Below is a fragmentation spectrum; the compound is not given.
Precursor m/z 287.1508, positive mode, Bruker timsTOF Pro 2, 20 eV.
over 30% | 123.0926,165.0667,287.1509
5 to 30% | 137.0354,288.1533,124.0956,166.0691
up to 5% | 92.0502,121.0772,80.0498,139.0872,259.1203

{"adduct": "[M+H]+", "formula": "C15H18N4O2", "smiles": "CCOc1cccc(NC(=O)N(C)Cc2ccncc2)n1"}
